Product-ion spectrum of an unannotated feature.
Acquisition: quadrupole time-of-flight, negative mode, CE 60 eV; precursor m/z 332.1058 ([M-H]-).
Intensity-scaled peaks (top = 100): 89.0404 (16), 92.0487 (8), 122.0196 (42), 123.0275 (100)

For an [M-H]- ion, the uncharged species has mass 332.1058 + 1.0073 = 333.1131 Da.
Of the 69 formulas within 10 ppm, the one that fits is C16H19N3O3S (-4.9 ppm, RDBE 9).
Formulas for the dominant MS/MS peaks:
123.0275 C7H7S-, loss of C9H11N3O3
122.0196 C7H6S-, loss of C9H12N3O3
92.0487 C6H6N-, loss of C10H12N2O3S
This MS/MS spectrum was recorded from Cc1nn(C)c(C)c1CN1C(=O)CC(C(=O)O)C1c1cccs1, which has the formula C16H19N3O3S.
